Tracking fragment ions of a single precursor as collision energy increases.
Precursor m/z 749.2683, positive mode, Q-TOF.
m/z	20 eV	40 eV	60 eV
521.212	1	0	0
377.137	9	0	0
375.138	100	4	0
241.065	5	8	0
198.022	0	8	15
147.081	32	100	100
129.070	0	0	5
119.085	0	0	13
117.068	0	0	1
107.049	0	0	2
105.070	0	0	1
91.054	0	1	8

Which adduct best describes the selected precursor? [2M+H]+. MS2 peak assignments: 198.022 C8H8NO3S+, 147.081 C10H11O+, 119.085 C9H11+. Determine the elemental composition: C19H22N2O4S. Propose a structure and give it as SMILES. C=CCOc1ccc(CN(C)C(=O)c2cccc(S(=O)(=O)NC)c2)cc1.
